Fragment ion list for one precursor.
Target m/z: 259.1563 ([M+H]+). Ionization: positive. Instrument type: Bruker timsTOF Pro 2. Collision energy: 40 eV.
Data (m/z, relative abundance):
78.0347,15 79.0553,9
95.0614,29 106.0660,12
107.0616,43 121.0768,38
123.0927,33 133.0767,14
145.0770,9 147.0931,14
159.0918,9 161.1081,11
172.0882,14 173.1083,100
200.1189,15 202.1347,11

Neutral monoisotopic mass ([M+H]+): 259.1563 - 1.0073 = 258.1490 Da
Entry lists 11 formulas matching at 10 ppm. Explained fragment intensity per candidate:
C11H19FN4O2 -0.7 ppm, 51%
C14H18N4O +3.7 ppm, 86%
C7H15FN10 +9.7 ppm, 82%
Chosen: C14H18N4O. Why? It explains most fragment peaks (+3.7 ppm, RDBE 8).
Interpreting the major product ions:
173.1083 C11H13N2+, loss of C3H6N2O
147.0931 C9H11N2+, loss of C5H8N2O
123.0927 C7H11N2+, loss of C7H8N2O
121.0768 C7H9N2+, loss of C7H10N2O
107.0616 C6H7N2+, loss of C8H12N2O
95.0614 C5H7N2+, loss of C9H12N2O
78.0347 C5H4N+, loss of C9H15N3O
Substructures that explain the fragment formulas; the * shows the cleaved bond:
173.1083 *CC1CCCN(c2ccccn2)C1
147.0931 *CCCN(C*)c1ccccn1
95.0614 *N(*)c1ccccn1
78.0347 *c1ccccn1
Taken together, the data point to Cc1nc(CC2CCCN(c3ccccn3)C2)no1 (C14H18N4O).
